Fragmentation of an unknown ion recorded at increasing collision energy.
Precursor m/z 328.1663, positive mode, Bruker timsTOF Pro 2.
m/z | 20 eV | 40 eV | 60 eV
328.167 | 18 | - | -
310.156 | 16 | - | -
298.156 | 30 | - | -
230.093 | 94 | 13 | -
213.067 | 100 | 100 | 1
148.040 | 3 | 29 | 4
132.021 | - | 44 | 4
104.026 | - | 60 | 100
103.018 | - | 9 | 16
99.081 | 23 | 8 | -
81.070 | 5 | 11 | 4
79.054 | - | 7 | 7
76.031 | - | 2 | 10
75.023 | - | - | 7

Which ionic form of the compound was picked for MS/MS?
[M+H]+
Interpreted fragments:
310.156 C18H20N3O2+; 298.156 C17H20N3O2+; 230.093 C12H12N3O2+; 213.067 C12H9N2O2+; 103.018 C7H3O+; 99.081 C6H11O+; 81.070 C6H9+; 76.031 C6H4+
Neutral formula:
C18H21N3O3
Structure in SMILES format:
N(CC1(CCO)CC1)C(=O)c1ccc(-c2nc(C3CC3)no2)cc1
